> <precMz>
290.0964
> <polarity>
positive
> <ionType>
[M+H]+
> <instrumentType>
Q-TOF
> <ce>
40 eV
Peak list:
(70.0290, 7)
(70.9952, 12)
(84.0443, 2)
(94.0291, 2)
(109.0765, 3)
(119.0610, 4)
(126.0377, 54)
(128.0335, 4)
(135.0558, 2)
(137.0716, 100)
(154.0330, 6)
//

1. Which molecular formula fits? C14H15N3O2S
2. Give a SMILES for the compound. O=C(Cc1csc(CC)n1)N1CCOc2ccncc21
